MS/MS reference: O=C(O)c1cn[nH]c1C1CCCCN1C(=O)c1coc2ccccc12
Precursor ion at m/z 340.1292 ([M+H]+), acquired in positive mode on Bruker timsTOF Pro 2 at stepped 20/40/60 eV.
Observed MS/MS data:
strong (>30%): 145.0290 [C9H5O2+]
medium (5-30%): 89.0391 [C7H5+] 160.0876 [C9H10N3+] 178.0984 [C9H12N3O+] 322.1199 [C18H16N3O3+] 340.1304 [C18H18N3O4+]
weak (<5%): 117.0339 [C8H5O+]
